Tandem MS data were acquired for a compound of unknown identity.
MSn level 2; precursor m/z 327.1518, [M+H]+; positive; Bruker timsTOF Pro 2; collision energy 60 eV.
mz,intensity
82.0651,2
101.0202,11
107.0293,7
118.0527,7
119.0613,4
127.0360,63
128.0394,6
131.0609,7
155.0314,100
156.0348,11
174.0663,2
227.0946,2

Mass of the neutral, [M+H]+ basis: 327.1518 - 1.0073 = 326.1445 Da
Mass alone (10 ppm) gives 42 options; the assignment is C16H20F2N2O3, error +1.0 ppm, RDBE 7.
Can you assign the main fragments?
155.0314 C8H5F2O+, loss of C8H16N2O2
131.0609 C8H7N2+, loss of C8H14F2O3
127.0360 C7H5F2+, loss of C9H16N2O3
118.0527 C7H6N2+, loss of C9H15F2O3
107.0293 C7H4F+, loss of C9H17FN2O3
Rough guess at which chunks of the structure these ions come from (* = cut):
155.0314 *C(=O)c1cc(C)c(F)cc1F
127.0360 *c1cc(C)c(F)cc1F
The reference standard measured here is 1-(2,4-difluoro-5-methylbenzoyl)-2-(methoxymethyl)-N-methylpyrrolidine-2-carboxamide, C16H20F2N2O3, CNC(=O)C1(COC)CCCN1C(=O)c1cc(C)c(F)cc1F.
